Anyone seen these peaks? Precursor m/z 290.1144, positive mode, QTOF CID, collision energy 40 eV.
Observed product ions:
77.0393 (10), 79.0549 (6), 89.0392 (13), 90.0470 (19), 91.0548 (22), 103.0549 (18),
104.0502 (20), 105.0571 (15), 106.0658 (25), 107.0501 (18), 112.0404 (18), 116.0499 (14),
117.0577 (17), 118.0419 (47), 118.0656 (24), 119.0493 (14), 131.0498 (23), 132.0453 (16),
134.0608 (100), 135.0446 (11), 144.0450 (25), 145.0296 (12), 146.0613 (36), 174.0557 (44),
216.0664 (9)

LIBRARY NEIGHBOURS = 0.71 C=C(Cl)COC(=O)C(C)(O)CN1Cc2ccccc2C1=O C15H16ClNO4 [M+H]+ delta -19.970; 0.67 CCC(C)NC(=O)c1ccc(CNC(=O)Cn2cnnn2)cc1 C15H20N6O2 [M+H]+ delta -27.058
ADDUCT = [M+H]+
FORMULA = C14H15N3O4
SMILES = Cc1cc(OCC(=O)NCc2cccc(C(N)=O)c2)no1
NAME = 3-({2-[(5-methyl-1,2-oxazol-3-yl)oxy]acetamido}methyl)benzamide
